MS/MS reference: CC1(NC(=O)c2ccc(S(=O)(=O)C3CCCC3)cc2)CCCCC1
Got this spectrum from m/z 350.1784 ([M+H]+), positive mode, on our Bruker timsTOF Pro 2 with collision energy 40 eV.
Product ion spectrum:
# dominant [over 30%]
186.023, 254.085
# intermediate [5 to 30%]
97.102, 121.029, 121.053, 125.006, 143.017, 168.012, 168.996, 188.019
# minor [up to 5%]
79.054, 105.034, 237.059, 256.082
Collision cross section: 194.6
